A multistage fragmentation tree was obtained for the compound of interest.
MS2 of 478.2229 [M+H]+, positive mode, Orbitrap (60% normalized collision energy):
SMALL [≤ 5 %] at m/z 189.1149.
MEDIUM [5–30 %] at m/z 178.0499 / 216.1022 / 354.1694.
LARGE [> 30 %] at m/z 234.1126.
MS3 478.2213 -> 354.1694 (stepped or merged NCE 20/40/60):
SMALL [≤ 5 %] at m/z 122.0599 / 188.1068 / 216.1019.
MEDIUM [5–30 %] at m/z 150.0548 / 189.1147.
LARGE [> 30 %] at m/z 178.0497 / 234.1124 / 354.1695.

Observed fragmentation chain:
C28H32NO6+ -(C7H8O2)-> C21H24NO4+
formula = C28H31NO6
smiles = c1(OC)ccc(C2C(C(=O)OCCOc3ccccc3)=C(C)NC3=C2C(=O)CC(C)(C)C3)cc1O
